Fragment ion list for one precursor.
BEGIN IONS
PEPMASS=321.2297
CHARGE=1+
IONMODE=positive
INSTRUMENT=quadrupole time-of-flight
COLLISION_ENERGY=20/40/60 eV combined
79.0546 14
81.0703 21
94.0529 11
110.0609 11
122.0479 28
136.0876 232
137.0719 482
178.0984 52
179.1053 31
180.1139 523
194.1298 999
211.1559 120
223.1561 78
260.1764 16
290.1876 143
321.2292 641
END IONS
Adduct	[M+H]+
Formula	C17H28N4O2
Groups	amide; tertiary amine; pyrazole
Smiles	C1CC2(CCO1)CCN(C(=O)c1cc(C(C)C)[nH]n1)CCN2C
